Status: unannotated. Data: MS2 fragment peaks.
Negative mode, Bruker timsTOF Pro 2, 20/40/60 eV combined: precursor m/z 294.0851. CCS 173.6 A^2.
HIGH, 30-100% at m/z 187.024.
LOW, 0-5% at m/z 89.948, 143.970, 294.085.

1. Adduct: [M-H]-
2. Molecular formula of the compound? C12H17N5S2
3. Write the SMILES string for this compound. CC(C)CNc1nnc(SCc2cccc(N)n2)s1
